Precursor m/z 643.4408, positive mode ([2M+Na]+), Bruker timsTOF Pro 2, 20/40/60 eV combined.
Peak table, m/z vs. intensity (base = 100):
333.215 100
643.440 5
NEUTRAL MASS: 310.2256
FORMULA: C17H30N2O3
FRAGMENTS: 333.215 C17H30N2NaO3+
